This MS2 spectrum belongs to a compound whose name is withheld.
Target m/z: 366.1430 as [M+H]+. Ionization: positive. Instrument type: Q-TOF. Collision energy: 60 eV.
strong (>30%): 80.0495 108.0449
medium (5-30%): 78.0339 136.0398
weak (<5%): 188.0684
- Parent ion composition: C18H19F3N3O2+
- What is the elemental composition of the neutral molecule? C18H18F3N3O2
- Total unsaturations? 10
- Which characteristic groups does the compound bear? amide, aniline nitrogen, benzene ring, pyridine, piperazine, trifluoromethyl
- Structure, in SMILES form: O=C(Cn1ccccc1=O)N1CCN(c2cccc(C(F)(F)F)c2)CC1
